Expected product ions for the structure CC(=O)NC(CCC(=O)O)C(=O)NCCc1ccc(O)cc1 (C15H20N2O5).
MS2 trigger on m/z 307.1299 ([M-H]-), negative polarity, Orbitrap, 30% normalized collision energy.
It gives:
{119.0500=257 C8H7O-, 125.0718=387 C6H9N2O-, 127.0511=279 C5H7N2O2-, 143.0823=486 C6H11N2O2-, 221.1287=258 C12H17N2O2-, 247.1076=1000 C13H15N2O3-, 265.1180=682 C13H17N2O4-, 307.1283=350 C15H19N2O5-}
